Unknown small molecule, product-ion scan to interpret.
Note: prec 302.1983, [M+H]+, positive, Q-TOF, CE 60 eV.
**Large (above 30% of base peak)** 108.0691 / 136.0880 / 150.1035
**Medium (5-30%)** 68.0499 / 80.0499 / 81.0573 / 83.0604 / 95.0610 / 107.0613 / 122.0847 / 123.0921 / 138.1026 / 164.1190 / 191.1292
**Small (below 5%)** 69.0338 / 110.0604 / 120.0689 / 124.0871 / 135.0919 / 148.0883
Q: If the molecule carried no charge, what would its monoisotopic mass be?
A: 301.1903
Q: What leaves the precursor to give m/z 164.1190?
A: C7H10N2O
Q: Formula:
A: C16H23N5O
Q: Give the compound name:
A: 4-{4-[(3,5-dimethyl-1,2-oxazol-4-yl)methyl]piperazin-1-yl}-2,6-dimethylpyrimidine
Q: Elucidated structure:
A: Cc1cc(N2CCN(Cc3c(C)noc3C)CC2)nc(C)n1
